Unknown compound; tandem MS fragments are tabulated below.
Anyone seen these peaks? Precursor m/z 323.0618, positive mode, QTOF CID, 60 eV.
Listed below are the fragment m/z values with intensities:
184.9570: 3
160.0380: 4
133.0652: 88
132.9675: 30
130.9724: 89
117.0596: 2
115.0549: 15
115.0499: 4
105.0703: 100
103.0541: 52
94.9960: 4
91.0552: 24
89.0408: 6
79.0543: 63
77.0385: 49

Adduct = [M+H]+
Formula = C15H15ClN2O2S
Groups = alcohol; urea; benzene ring; thiophene; aryl chloride
Smiles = O=C(NCc1ccc(Cl)s1)NC1c2ccccc2CC1O
